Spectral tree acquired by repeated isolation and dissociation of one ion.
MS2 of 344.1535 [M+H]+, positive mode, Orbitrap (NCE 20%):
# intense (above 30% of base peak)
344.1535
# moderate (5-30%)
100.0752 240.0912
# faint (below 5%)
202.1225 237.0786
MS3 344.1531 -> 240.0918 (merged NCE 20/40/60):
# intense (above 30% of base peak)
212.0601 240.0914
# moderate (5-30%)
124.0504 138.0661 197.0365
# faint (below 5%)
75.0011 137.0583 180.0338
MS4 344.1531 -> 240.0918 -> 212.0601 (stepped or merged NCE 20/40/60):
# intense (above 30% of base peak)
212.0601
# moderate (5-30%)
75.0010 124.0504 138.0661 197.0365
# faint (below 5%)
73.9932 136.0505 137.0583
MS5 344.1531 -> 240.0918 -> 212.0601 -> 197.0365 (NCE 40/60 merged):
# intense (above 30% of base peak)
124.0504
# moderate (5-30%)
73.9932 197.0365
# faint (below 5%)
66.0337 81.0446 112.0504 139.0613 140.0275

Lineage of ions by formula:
C17H22N5OS+ -(C8H8)-> C9H14N5OS+ -(C2H4)-> C7H10N5OS+ -(CH3)-> C6H7N5OS+
Neutral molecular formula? C17H21N5OS
Q: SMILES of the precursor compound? CCn1c(SCCc2ccccc2)nnc1-c1cn(C)nc1OC
